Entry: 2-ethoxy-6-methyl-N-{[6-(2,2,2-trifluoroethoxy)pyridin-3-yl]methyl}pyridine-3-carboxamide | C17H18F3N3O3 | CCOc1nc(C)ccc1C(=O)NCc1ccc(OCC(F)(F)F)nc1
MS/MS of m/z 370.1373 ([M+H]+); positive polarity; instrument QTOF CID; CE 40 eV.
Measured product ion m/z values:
Large [30-100%]: 136.0399 190.0482 [C8H7F3NO+]
Medium [5-30%]: 162.0534 [C7H7F3N+] 164.0712
Small [0-5%]: 108.0446 [C6H6NO+] 135.0555 [C7H7N2O+] 142.0463 [C7H6F2N+]
